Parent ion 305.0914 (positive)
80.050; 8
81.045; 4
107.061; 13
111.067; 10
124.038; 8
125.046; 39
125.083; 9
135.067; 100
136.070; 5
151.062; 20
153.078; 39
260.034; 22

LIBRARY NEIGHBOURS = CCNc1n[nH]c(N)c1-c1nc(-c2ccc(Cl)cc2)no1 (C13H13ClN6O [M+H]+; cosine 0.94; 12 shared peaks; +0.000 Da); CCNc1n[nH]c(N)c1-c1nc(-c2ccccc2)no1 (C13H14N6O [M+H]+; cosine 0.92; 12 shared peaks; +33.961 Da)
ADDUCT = [M+H]+
CANDIDATE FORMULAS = C13H13ClN6O (+0.6 ppm), C12H17ClN2O5 (+5.0 ppm), C9H21ClN2O5S (-6.1 ppm), C9H17N6O2PS (-9.9 ppm); 61 CHNOPSFCl formulas within 10 ppm
FORMULA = C13H13ClN6O
FRAGMENTS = 260.034 C11H7ClN5O+; 125.083 C5H9N4+; 111.067 C4H7N4+
NEUTRAL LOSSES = C2H7N (dimethylamine or ethylamine) to 260.034
SMILES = CCNc1n[nH]c(N)c1-c1nc(-c2cccc(Cl)c2)no1
NAME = 4-[3-(3-chlorophenyl)-1,2,4-oxadiazol-5-yl]-N3-ethyl-1H-pyrazole-3,5-diamine
INSTRUMENT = Bruker timsTOF Pro 2
COLLISION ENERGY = 40 eV
CCS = 176.3
